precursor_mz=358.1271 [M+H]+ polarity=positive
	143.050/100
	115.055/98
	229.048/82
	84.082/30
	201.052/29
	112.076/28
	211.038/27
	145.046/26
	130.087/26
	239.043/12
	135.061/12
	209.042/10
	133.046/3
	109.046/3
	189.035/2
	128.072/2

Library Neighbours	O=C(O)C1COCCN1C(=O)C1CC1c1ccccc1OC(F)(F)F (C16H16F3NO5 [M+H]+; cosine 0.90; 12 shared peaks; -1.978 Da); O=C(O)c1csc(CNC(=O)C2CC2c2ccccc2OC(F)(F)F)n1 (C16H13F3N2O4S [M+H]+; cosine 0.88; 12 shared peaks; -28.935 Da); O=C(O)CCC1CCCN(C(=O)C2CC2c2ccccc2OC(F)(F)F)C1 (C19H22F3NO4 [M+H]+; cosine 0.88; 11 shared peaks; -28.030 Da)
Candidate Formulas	C17H18F3NO4 (+2.9 ppm), C10H21F2N7OS2 (-5.3 ppm), C14H25ClFNO4S (+6.0 ppm); 76 CHNOPSFCl formulas within 10 ppm
Formula	C17H18F3NO4
Fragments	229.048 C11H8F3O2+; 211.038 C11H6F3O+; 201.052 C10H8F3O+; 145.046 C7H7F2O+; 130.087 C6H12NO2+; 115.055 C9H7+; 112.076 C6H10NO+; 84.082 C5H10N+
Smiles	O=C(O)C1CCCN(C(=O)C2CC2c2ccccc2OC(F)(F)F)C1
Instrument	Bruker timsTOF Pro 2
Collision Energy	40 eV
Ccs	173.3
